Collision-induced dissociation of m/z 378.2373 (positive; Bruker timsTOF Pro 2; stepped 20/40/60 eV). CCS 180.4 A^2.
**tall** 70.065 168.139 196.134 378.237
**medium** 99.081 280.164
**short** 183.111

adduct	[M+H]+
neutral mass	377.2290
formula	C18H30F3N3O2
smiles	FC(F)(F)CN1CCCN(C(=O)C2CCCN2C(=O)CC(C)(C)C)CC1
name	3,3-dimethyl-1-{2-[4-(2,2,2-trifluoroethyl)-1,4-diazepane-1-carbonyl]pyrrolidin-1-yl}butan-1-one
